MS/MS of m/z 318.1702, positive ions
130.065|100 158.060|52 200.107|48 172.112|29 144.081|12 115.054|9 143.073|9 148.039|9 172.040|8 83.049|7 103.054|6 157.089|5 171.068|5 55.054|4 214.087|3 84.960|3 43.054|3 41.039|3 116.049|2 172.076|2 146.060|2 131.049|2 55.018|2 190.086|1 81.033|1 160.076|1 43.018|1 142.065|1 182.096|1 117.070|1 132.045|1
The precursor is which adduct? [M+H]+. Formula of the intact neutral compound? C18H23NO4. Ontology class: Organoheterocyclic compounds > Indoles and derivatives. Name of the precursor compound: 3-(6,6-dimethyl-4-oxotetrahydro-2H-pyran-3-yl)-3-hydroxy-1-propyl-1,3-dihydro-2H-indol-2-one. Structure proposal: CCCN1C(=O)C(O)(C2COC(C)(C)CC2=O)c2ccccc21. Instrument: Orbitrap ID-X. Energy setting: NCE 60%.
